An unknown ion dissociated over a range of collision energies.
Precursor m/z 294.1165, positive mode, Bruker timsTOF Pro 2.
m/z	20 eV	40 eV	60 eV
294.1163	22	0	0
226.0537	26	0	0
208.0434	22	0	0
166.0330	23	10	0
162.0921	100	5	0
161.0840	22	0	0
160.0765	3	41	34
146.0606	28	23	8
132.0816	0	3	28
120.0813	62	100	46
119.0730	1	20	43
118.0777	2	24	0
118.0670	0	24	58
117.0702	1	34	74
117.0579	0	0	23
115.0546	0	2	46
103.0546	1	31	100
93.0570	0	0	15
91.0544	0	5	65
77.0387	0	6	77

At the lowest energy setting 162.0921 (C10H12NO+) is the base peak; at the highest, 103.0546 (C8H7+) is.
Question: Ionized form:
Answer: [M+H-CH3OH]+
Question: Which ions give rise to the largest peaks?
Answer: 226.0537 C10H12NO3S+; 208.0434 C10H10NO2S+; 166.0330 C8H8NOS+; 162.0921 C10H12NO+; 161.0840 C10H11NO+; 160.0765 C10H10NO+; 146.0606 C9H8NO+; 132.0816 C9H10N+
Question: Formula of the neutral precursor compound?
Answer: C16H23NO4S
Question: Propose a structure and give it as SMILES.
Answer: COC(C)c1cccc(NC(=O)CS(=O)(=O)C2CCCC2)c1
